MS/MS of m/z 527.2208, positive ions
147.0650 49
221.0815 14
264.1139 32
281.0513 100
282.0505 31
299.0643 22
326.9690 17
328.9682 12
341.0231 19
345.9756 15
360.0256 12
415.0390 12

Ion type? [2M+H]+. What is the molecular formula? C13H14FN3O2. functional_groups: amide; lactam; pyridine; pyrrolidine; aryl fluoride. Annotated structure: O=C1CC2CCC(CN1)N2C(=O)c1ccncc1F. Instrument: Bruker timsTOF Pro 2. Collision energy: 40 eV. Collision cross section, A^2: 214.1.
